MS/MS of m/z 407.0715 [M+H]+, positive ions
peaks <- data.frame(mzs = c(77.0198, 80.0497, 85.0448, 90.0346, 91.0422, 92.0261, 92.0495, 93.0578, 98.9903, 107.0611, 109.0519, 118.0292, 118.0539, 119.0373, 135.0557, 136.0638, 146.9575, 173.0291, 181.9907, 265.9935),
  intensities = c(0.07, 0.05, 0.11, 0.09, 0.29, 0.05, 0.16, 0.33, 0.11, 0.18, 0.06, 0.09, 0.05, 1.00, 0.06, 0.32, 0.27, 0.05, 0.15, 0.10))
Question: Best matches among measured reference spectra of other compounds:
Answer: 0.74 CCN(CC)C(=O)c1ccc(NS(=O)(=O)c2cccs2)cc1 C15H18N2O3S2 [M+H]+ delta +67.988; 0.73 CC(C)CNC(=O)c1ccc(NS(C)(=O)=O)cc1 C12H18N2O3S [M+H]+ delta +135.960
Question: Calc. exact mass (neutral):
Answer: 406.0633
Question: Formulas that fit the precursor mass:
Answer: C26H11FO4 (+0.2 ppm), C23H16Cl2N2O (+0.6 ppm), C16H9F3N6O4 (+1.2 ppm), C16H17F3N2O3S2 (+2.4 ppm), C16H21Cl2N2O4P (+6.5 ppm); 259 CHNOPSFCl formulas within 10 ppm
Question: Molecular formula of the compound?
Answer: C16H17F3N2O3S2
Question: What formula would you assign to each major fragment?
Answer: 181.9907 C7H4NO3S+, 93.0578 C6H7N+, 92.0495 C6H6N+, 91.0422 C6H5N+, 85.0448 C5H6F+
Question: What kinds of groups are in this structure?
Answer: amide, aniline nitrogen, sulfonamide, benzene ring, thiophene, trifluoromethyl
Question: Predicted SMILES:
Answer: CCC(CC(F)(F)F)NC(=O)c1ccc(NS(=O)(=O)c2cccs2)cc1
Question: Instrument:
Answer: Bruker timsTOF Pro 2
Question: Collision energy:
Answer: 60 eV
Question: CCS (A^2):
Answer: 194.4
